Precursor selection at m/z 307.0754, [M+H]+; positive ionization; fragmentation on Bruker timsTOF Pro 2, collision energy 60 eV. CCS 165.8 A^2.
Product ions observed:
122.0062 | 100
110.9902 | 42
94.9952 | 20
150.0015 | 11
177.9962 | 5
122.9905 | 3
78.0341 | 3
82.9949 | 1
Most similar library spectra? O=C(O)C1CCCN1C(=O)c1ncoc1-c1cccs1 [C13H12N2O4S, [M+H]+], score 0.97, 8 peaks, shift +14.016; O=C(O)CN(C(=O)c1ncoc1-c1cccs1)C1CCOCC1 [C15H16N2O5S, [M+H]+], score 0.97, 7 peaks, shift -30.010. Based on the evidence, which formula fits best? C14H14N2O4S. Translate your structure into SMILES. O=C(NC1(C(=O)O)CCCC1)c1ncoc1-c1cccs1. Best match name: 1-[5-(thiophen-2-yl)-1,3-oxazole-4-amido]cyclopentane-1-carboxylic acid.
